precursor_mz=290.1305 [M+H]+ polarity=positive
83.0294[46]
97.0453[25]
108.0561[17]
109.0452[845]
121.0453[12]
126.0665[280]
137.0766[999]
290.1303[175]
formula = C15H16FN3O2
fragments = 137.0766 C9H10F+; 126.0665 C5H8N3O+; 109.0452 C7H6F+
name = 2-(4-fluorophenyl)-2-methyl-N-(6-methyl-2-oxo-1,2-dihydropyrimidin-4-yl)propanamide
smiles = Cc1cc(NC(=O)C(C)(C)c2ccc(F)cc2)nc(=O)[nH]1
instrument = Bruker timsTOF Pro 2
collision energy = 20/40/60 eV combined
ccs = 169.2
